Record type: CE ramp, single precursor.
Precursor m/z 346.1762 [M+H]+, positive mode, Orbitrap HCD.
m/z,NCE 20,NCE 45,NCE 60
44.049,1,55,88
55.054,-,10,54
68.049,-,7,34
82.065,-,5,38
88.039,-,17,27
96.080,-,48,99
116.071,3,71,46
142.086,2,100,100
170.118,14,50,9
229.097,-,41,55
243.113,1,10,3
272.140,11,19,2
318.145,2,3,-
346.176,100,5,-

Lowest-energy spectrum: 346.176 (C18H24N3O4+) on top. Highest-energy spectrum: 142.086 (C7H12NO2+) on top.
1. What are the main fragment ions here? 272.140 C15H18N3O2+; 229.097 C13H13N2O2+; 170.118 C9H16NO2+; 142.086 C7H12NO2+; 116.071 C5H10NO2+; 96.080 C6H10N+; 88.039 C3H6NO2+; 82.065 C5H8N+
2. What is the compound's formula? C18H23N3O4
3. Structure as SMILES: CCOC(=O)CN1CCC(N2CC(=O)N(c3ccccc3)C2=O)CC1
